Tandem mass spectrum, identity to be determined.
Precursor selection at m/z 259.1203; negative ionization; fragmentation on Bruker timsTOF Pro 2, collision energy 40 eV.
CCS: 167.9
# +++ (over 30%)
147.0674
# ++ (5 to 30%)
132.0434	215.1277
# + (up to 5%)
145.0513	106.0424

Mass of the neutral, [M-H]- basis: 259.1203 + 1.0073 = 260.1276 Da
Considering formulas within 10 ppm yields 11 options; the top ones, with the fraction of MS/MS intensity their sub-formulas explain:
C13H16N4O2 +1.0 ppm, 100%
C11H21N2O3P -5.4 ppm, 87%
C8H16F4N4O +6.0 ppm, 8%
C12H20O6 +6.1 ppm, 100%
C7H18F2N4O4 -7.8 ppm, 8%
Coverage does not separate C13H16N4O2 from C12H20O6; the formula is C13H16N4O2 (+1.0 ppm, RDBE 8).
Reading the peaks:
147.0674 C7H7N4-, loss of C6H8O2
145.0513 C7H5N4-, loss of C6H10O2
The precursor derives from 3-methyl-1-{2-methylpyrazolo[1,5-a]pyrazin-4-yl}pyrrolidine-3-carboxylic acid (C13H16N4O2), SMILES Cc1cc2c(N3CCC(C)(C(=O)O)C3)nccn2n1.
